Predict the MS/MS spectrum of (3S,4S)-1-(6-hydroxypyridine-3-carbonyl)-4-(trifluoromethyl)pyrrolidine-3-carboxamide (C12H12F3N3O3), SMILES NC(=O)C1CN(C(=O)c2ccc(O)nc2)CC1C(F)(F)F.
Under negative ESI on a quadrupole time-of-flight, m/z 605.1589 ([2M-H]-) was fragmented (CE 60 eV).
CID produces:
> 30 % | 282.0695,239.0635
5–30 % | 219.0581,149.0359,140.0154,137.0354,119.0246,94.0296
≤ 5 % | 138.0197,121.0402,112.0200,92.0138
CCS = 229.2
